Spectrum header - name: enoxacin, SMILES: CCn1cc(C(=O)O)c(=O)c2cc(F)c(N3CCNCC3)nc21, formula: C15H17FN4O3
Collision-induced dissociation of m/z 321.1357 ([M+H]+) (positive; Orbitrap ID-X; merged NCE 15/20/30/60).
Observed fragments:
44.0494 6 C2H6N+
70.0649 8 C4H8N+
177.0699 9
178.0540 5 C9H7FN2O+
178.0777 4 C9H9FN3+
179.0618 17 C9H8FN2O+
180.0570 7
186.0665 10 C10H8N3O+
192.0568 3 C9H7FN3O+
200.0697 2
204.0572 20 C10H7FN3O+
205.0649 31
206.0728 43 C10H9FN3O+
229.1089 4 C12H13N4O+
232.0523 9 C11H7FN3O2+
234.1041 15 C12H13FN3O+
250.0630 11 C11H9FN3O3+
257.1400 19 C14H17N4O+
277.1465 25 C14H18FN4O+
321.1362 100 C15H18FN4O3+
